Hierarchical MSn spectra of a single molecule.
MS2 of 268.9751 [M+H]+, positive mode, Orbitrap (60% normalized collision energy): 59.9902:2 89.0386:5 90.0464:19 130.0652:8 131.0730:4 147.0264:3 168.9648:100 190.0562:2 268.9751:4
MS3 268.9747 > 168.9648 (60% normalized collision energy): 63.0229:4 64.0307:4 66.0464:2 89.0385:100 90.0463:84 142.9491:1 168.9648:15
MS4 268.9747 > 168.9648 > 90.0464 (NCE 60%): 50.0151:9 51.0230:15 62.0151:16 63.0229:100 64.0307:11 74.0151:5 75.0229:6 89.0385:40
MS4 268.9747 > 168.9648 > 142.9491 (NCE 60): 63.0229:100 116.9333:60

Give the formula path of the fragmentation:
C10H10BrN2S+ -(C3H4N2S)-> C7H6Br+ -(Br)-> C7H6+
C10H10BrN2S+ -(C3H4N2S)-> C7H6Br+ -(C2H2)-> C5H4Br+
formula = C10H9BrN2S
class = Thiazoles
smiles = Nc1ncc(Cc2ccc(Br)cc2)s1
